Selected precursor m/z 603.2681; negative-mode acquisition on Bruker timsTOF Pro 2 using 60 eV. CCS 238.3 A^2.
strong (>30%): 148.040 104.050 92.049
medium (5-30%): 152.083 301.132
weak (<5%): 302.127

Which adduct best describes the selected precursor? [2M-H]-
What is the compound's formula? C15H18N4O3
Functional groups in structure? carboxylic acid, amide, pyridine, pyrazole
Which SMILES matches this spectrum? CC(C)n1cc(C(=O)NC(Cc2ccncc2)C(=O)O)cn1
